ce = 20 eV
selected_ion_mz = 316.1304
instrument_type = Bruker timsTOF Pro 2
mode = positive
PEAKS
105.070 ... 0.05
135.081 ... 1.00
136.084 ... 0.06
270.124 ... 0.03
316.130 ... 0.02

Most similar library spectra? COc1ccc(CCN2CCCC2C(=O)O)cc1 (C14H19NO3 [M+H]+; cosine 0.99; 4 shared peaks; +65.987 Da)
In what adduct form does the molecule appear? [M+H]+
Monoisotopic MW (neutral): 315.1219
What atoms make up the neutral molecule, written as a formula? C16H17N3O4
Identify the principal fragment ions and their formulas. 270.124 C15H16N3O2+; 135.081 C9H11O+; 105.070 C8H9+
What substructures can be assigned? carboxylic acid; amide; methoxy; benzene ring
What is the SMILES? C(CN(C)C(=O)c1cnc(C(=O)O)cn1)c1ccccc1OC
